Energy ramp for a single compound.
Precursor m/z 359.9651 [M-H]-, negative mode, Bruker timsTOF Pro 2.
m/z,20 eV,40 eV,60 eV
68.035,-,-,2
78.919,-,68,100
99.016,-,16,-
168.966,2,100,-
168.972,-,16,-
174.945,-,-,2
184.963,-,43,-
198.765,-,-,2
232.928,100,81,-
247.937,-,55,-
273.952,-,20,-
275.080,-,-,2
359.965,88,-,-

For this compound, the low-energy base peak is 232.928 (C7H6BrO2S-) and the high-energy base peak is 78.919 (Br-).
From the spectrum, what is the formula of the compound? C11H12BrN3O4S
Write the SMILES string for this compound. Cc1cc(S(=O)(=O)NCCc2nc(=O)o[nH]2)ccc1Br
Name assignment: 4-bromo-3-methyl-N-[2-(5-oxo-2,5-dihydro-1,2,4-oxadiazol-3-yl)ethyl]benzene-1-sulfonamide
